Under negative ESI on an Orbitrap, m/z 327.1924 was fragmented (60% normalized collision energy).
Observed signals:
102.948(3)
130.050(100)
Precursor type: [M-H]-. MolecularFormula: C16H28N2O5. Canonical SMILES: C1C(C(=O)O)OCCN1C(=O)NC1CC(OCCCC)C1(C)C.
